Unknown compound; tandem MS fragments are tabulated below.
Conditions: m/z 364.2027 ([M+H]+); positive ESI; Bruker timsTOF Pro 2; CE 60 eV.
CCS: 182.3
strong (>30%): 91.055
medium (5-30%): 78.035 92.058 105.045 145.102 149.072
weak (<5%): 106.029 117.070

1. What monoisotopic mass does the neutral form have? 363.1947
2. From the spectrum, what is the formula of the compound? C22H25N3O2
3. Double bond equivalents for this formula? 12
4. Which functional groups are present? amide; benzene ring; pyridine; piperazine
5. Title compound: 1-(1-phenylcyclopentanecarbonyl)-4-(pyridine-2-carbonyl)piperazine
6. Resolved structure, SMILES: O=C(c1ccccn1)N1CCN(C(=O)C2(c3ccccc3)CCCC2)CC1
